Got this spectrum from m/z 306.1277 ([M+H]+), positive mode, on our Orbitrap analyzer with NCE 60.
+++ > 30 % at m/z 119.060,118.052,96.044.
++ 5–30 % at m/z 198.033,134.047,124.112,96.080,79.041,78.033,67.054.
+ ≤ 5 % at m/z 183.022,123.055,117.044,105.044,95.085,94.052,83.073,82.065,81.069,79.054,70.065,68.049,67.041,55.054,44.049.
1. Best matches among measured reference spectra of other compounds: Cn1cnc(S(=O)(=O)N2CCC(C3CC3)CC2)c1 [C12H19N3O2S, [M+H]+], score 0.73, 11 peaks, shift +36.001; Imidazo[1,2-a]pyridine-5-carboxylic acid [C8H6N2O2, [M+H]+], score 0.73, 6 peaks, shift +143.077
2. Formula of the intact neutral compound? C15H19N3O2S
3. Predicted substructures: sulfonamide, pyridine, piperidine, imidazole
4. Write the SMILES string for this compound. O=S(=O)(c1cnc2ccccn12)N1CCCC(C2CC2)C1
